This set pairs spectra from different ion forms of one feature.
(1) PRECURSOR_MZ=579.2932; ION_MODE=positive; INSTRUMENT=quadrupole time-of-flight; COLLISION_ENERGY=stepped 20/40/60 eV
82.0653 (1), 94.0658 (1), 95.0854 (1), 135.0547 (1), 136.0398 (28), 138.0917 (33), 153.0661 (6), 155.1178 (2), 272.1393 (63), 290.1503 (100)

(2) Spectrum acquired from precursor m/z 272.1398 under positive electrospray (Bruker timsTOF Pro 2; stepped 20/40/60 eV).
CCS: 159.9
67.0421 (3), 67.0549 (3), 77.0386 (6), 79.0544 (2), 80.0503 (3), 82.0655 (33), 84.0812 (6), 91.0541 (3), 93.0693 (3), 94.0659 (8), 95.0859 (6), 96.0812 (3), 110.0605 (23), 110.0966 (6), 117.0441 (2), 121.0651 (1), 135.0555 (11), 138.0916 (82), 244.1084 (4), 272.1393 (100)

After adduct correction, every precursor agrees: 289.1430 from 579.2932 as [2M+H]+, 289.1431 from 272.1398 as [M+H-H2O]+.
FORMULA: C15H19N3O3
FRAGMENTS: from the [M+H-H2O]+ precursor, 138.0916 C8H12NO+; 135.0555 C7H7N2O+; 110.0605 C6H8NO+; 94.0659 C6H8N+; 82.0655 C5H8N+
SMILES: Cc1ccc(C(=O)NC2CCC(=O)NC23CCC3)c(=O)[nH]1
NAME: 6-methyl-2-oxo-N-{6-oxo-5-azaspiro[3.5]nonan-9-yl}-1,2-dihydropyridine-3-carboxamide
